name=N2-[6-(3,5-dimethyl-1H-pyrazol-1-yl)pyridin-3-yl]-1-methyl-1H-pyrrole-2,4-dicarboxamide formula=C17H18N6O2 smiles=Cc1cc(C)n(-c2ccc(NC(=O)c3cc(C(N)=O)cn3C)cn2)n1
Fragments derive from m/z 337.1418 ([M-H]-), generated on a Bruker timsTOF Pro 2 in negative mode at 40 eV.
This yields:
# s (over 30%)
123.0568 [C6H7N2O-] 213.0779 [C11H9N4O-]
# m (5 to 30%)
121.0410 [C6H5N2O-] 337.1417 [C17H17N6O2-]
# w (up to 5%)
172.0516 294.1367 [C16H16N5O-]
